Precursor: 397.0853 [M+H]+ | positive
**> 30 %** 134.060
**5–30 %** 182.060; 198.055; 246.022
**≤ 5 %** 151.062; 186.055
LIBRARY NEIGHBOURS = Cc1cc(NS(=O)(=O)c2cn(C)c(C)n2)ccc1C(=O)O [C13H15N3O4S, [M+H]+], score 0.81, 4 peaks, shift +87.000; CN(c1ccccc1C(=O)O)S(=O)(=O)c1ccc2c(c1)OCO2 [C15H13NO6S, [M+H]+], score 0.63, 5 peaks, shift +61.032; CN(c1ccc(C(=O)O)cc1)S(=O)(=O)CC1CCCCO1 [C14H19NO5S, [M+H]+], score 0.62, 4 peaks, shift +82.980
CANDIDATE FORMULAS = C20H16N2O5S (+0.1 ppm), C11H16ClF2N8O2P (-2.6 ppm), C14H27Cl2FO3S2 (+4.4 ppm); 114 CHNOPSFCl formulas within 5 ppm
FORMULA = C20H16N2O5S
FRAGMENTS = 246.022 C12H8NO3S+; 182.060 C12H8NO+; 134.060 C8H8NO+
SMILES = CN1C(=O)c2cccc3c(S(=O)(=O)N(C)c4ccccc4C(=O)O)ccc1c23
INSTRUMENT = Orbitrap ID-X
COLLISION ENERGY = NCE 20%
